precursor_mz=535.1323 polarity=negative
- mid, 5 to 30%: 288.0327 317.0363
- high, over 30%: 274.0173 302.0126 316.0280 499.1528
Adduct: [M+Cl]-
Neutral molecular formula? C25H26ClFN4O4
Predicted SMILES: COc1cc2ncnc(Nc3ccc(F)c(Cl)c3)c2cc1OCCN1CC2(CC2)C2(C1)OCCO2
So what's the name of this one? Simotinib
Instrument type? Orbitrap ID-X
CE: NCE 15/20/60 merged
